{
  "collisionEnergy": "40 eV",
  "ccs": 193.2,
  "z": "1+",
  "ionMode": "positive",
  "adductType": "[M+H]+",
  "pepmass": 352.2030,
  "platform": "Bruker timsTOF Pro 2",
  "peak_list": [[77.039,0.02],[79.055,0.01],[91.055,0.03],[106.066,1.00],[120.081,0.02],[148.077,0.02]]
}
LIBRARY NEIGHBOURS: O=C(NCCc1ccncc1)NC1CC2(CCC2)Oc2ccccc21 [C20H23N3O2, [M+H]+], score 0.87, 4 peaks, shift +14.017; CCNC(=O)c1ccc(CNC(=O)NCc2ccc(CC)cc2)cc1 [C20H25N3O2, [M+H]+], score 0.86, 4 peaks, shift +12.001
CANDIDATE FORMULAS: C18H26FN3O3 (-0.3 ppm), C12H27FN7O2P (+2.7 ppm), C21H25N3O2 (+3.0 ppm), C15H27F2N3O4 (-3.5 ppm), C13H29N5O4S (+4.8 ppm); 32 CHNOPSFCl formulas within 10 ppm
FORMULA: C21H25N3O2
FRAGMENTS: 106.066 C7H8N+
SMILES: O=C(Cc1ccccc1)NCC(=O)Nc1ccc(CN2CCCC2)cc1
